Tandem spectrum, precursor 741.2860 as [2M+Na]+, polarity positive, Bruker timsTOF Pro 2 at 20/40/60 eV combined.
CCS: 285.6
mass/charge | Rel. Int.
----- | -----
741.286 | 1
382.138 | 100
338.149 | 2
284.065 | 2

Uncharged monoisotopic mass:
359.1481
The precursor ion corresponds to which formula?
C36H42N6NaO10+
Main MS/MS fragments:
382.138 C18H21N3NaO5+
What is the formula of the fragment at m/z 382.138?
C18H21N3NaO5+
Molecular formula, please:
C18H21N3O5
Equivalents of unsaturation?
10
Notes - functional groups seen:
ester, benzene ring
Top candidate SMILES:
Cc1c(C(=O)OCC2CCOCC2)nnn1-c1ccc2c(c1)OCCO2
